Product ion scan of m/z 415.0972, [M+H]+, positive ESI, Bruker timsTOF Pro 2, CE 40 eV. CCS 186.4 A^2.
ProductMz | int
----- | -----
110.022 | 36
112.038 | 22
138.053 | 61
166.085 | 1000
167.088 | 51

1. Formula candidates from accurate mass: C15H21F3N2O4S2 (+1.1 ppm), C19H23ClO6S (-1.1 ppm), C11H23F4N4O2PS2 (-8.9 ppm); 260 CHNOPSFCl formulas within 10 ppm
2. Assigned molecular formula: C15H21F3N2O4S2
3. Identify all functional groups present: sulfone; tertiary amine; aniline nitrogen; benzene ring; piperidine; trifluoromethyl
4. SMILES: CS(=O)(=O)c1ccc(NC2CCCN(CC(F)(F)F)C2)c(S(C)(=O)=O)c1
5. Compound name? N-(2,4-dimethanesulfonylphenyl)-1-(2,2,2-trifluoroethyl)piperidin-3-amine
